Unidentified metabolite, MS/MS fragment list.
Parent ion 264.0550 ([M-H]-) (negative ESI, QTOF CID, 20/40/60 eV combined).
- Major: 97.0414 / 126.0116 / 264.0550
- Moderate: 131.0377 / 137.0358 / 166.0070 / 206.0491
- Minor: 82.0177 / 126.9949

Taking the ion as [M-H]-, the neutral mass is 264.0550 + 1.0073 = 265.0623 Da.
27 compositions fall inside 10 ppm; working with C12H12ClN3O2 (+1.8 ppm; RDBE 8).
MS2 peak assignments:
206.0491 C10H9ClN3-, loss of C2H2O2
166.0070 C8H5ClNO-, loss of C4H6N2O
137.0358 C6H5N2O2-, loss of C6H6ClN
126.0116 C6H5ClN-, loss of C6H6N2O2
97.0414 C4H5N2O-, loss of C8H6ClNO
Proposed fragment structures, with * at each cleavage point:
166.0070 *CC(=O)Nc1cccc(Cl)c1
137.0358 *C(=O)COc1cnn(C)c1
126.0116 *Nc1cccc(Cl)c1
97.0414 *Oc1cnn(C)c1
It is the C12H12ClN3O2 compound drawn as c1(OCC(=O)Nc2cccc(Cl)c2)cnn(C)c1.
